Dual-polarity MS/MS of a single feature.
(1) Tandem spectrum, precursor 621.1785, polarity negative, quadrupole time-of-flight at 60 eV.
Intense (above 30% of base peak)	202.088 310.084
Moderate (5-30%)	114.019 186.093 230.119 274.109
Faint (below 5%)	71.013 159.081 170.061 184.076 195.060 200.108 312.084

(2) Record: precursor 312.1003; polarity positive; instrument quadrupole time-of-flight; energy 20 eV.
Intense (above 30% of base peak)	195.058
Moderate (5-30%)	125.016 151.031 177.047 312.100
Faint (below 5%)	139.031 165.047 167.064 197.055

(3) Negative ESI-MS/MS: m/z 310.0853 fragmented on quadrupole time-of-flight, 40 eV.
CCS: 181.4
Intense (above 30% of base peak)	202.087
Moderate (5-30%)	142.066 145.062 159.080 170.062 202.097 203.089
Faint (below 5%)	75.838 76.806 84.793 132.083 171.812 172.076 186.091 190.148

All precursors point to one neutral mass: 311.0929 from 621.1785 as [2M-H]-, 311.0930 from 312.1003 as [M+H]+, 311.0926 from 310.0853 as [M-H]-.
Q: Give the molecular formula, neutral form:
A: C15H18ClNO4
Q: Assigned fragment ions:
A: from the [M+H]+ precursor, 195.058 C11H12ClO+, 177.047 C11H10Cl+, 151.031 C9H8Cl+, 125.016 C7H6Cl+
Q: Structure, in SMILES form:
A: CC(NC(=O)C1(c2ccccc2Cl)CCOCC1)C(=O)O
Q: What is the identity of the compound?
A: 2-{[4-(2-chlorophenyl)oxan-4-yl]formamido}propanoic acid
